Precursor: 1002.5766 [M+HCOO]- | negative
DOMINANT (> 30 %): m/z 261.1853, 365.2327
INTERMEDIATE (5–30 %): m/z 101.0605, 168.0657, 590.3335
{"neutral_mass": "957.5814", "formula": "C53H83NO14", "precursor_ion": "C54H84NO16-", "class": "Macrolide lactams", "groups": "lactone, lactam, ketone, alcohol, methoxy, piperidine", "smiles": "COC1CC2CCC(C)C(O)(O2)C(=O)C(=O)N2CCCCC2C(=O)OC(C(C)CC2CCC(OCCO)C(OC)C2)CC(=O)C(C)C=C(C)C(O)C(OC)C(=O)C(C)CC(C)C=CC=CC=C1C", "name": "001, RAD", "instrument": "Orbitrap ID-X", "collision_energy": "NCE 20%"}
